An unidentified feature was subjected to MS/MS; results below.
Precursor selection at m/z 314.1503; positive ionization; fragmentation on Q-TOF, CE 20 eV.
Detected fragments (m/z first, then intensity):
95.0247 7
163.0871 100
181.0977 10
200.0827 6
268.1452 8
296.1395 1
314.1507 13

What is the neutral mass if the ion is [M+H]+? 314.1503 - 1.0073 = 313.1430 Da.
10 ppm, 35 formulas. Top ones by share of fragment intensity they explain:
C17H19N3O3 +1.2 ppm, 100%
C13H23F3NO2P +3.7 ppm, 100%
C15H24NO4P -4.1 ppm, 100%
C16H24ClNO3 -4.6 ppm, 100%
C10H16FN9O2 +6.1 ppm, 100%
Result: C17H19N3O3 (+1.2 ppm, RDBE 10). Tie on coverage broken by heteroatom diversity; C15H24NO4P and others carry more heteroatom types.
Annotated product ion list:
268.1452 C16H18N3O+, loss of formic acid (or H2O + CO) (CH2O2)
200.0827 C11H10N3O+, loss of C6H10O2
163.0871 C9H11N2O+, loss of C8H9NO2
95.0247 C4H3N2O+, loss of C13H17NO2
The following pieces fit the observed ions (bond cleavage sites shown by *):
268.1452 *Cc1cccc(NC(=O)c2ccn(C3CCCC3)n2)c1
200.0827 *Cc1cccc(NC(=O)c2ccn(*)n2)c1
163.0871 *C(=O)c1ccn(C2CCCC2)n1
95.0247 *C(=O)c1ccn(*)n1
Answer: 2-[3-(1-cyclopentyl-1H-pyrazole-3-amido)phenyl]acetic acid; C17H19N3O3; O=C(O)Cc1cccc(NC(=O)c2ccn(C3CCCC3)n2)c1
